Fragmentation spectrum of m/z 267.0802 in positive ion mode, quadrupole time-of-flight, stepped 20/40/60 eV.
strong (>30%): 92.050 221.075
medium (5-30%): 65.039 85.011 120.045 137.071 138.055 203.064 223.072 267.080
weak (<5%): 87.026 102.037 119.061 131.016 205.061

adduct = [M+H]+
formula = C12H14N2O3S
smiles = n1c(C)cccc1C(=O)NC1(C(=O)O)CCSC1
